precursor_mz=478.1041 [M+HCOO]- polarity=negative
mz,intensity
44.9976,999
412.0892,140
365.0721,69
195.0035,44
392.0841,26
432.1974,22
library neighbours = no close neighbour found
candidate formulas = C18H25ClNO7P (+0.4 ppm), C16H21F2N5O3S2 (+1.2 ppm), C17H21ClFN3O7 (+1.6 ppm), C21H15F4N3O3 (+2.2 ppm); 127 CHNOPSFCl formulas within 5 ppm
formula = C16H21F2N5O3S2
name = 1-{[1-(DIFLUOROMETHYL)-5-METHYL-1H-PYRAZOL-4-YL]SULFONYL}-N-[2-(2-METHYL-1,3-THIAZOL-4-YL)ETHYL]PROLINAMIDE
smiles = Cc1nc(CCNC(=O)C2CCCN2S(=O)(=O)c2cnn(C(F)F)c2C)cs1
instrument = Orbitrap ID-X
collision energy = NCE 15
